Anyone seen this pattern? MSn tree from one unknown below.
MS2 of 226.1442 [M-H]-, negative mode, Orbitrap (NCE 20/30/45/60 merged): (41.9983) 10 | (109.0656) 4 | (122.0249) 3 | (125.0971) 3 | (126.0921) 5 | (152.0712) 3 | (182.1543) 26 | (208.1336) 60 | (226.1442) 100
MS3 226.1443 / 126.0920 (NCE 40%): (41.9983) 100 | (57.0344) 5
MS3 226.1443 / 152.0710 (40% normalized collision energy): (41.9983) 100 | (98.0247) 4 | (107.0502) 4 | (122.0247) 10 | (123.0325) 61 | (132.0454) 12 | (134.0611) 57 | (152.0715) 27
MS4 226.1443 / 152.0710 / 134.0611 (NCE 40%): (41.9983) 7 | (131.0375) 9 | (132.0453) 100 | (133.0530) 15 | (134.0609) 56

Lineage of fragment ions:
C12H20NO3-, minus C5H8O2 gives C7H12NO-
C12H20NO3-, minus C4H10O gives C8H10NO2-, minus H2O gives C8H8NO-
Formula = C12H21NO3
Smiles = CC(C)(C)NC(=O)CC1(C(=O)O)CCCC1
